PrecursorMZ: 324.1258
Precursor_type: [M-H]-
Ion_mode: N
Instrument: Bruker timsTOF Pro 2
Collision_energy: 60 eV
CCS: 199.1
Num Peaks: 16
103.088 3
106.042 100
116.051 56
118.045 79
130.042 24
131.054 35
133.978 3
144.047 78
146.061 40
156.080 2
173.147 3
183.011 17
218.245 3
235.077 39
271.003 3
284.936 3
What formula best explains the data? C19H19NO4. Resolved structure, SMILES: COc1cc(C(=O)O)ccc1CCNC(=O)C1Cc2ccccc21.
